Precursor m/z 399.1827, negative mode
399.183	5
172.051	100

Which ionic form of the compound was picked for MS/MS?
[M-H]-
Molecule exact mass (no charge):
400.1899
Which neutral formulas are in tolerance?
C24H24N4O2 (+0.1 ppm), C24H32OS2 (+1.3 ppm), C16H34ClN2O5P (+1.5 ppm), C22H29N2O3P (-4.0 ppm), C18H34F2O3S2 (-4.4 ppm); 51 CHNOPSFCl formulas within 5 ppm
Predicted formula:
C24H24N4O2
Main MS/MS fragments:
172.051 C9H6N3O-
Structure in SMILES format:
O=C(CCc1nc2ncccc2[nH]1)N(Cc1ccccc1)CC(O)c1ccccc1
Instrument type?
Orbitrap ID-X
Energy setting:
NCE 20
